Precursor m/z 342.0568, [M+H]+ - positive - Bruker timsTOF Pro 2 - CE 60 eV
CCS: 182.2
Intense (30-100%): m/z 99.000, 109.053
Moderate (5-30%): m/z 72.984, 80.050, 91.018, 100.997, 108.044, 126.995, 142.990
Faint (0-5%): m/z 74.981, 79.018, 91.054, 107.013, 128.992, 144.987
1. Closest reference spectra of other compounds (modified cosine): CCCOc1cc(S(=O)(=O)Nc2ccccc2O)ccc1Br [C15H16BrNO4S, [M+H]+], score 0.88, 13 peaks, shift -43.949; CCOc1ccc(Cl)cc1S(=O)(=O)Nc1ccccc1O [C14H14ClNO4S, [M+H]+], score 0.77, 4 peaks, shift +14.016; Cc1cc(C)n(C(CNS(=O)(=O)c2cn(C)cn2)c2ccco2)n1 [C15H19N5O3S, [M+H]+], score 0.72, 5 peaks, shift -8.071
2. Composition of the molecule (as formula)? C15H16ClNO4S
3. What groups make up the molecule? phenol; aniline nitrogen; sulfonamide; benzene ring; aryl chloride
4. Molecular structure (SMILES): CCCOc1cc(S(=O)(=O)Nc2ccccc2O)ccc1Cl
